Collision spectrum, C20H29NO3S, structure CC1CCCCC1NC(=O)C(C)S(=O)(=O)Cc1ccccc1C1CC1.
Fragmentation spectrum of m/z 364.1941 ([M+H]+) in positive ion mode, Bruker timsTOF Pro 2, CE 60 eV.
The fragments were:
msms:
  91.054: 999
  103.055: 24
  115.055: 97
  116.062: 222
  128.062: 34
  129.071: 118
  131.086: 259
CCS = 184.3
